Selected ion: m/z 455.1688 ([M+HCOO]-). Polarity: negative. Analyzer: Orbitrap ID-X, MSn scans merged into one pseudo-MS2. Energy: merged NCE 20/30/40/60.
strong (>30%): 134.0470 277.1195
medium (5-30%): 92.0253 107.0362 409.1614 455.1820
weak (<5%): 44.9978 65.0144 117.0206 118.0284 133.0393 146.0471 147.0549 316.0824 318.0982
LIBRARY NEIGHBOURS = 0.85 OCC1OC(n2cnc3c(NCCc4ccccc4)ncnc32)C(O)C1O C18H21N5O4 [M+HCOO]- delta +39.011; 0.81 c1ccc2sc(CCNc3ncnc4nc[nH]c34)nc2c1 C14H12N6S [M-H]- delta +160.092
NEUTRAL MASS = 410.1703
CANDIDATE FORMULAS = C20H22N6O4 (+0.8 ppm), C15H25F3N6O2S (-1.4 ppm), C14H28Cl2N8O2 (-1.5 ppm), C16H26F3N4O3P (+2.8 ppm), C17H29ClF2N4OS (-3.1 ppm); 69 CHNOPSFCl formulas within 5 ppm
FORMULA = C20H22N6O4
NAME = A2AR-agonist-1
SMILES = OC1C(CO)OC(n2cnc3c(NCCc4c[nH]c5ccccc45)ncnc32)C1O
